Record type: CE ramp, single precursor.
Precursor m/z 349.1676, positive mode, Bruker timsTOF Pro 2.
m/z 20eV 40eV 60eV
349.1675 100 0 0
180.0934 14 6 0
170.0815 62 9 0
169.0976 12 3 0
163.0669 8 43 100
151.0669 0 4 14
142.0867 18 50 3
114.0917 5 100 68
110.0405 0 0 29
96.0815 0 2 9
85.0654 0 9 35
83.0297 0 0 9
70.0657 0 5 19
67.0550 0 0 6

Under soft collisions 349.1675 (C17H22FN4O3+) leads; under hard collisions 163.0669 (C9H8FN2+) leads.
Q: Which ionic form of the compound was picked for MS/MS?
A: [M+H]+
Q: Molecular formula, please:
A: C17H21FN4O3
Q: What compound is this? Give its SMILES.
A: O=C(CN1CCCCC(O)C1=O)NCCc1nc2cc(F)ccc2[nH]1
